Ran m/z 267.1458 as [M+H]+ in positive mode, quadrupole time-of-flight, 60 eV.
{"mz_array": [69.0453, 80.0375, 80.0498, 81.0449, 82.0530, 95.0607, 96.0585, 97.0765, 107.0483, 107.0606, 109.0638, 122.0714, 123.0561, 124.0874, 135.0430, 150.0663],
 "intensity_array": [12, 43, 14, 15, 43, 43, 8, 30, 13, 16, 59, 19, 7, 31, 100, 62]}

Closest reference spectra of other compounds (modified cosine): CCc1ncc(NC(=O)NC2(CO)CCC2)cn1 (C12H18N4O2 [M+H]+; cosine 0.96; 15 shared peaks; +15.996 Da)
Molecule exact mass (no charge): 266.1379
Which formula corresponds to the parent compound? C12H18N4O3
Please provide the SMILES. C1CC(CO)(NC(=O)Nc2cnc(CC)nc2)CO1
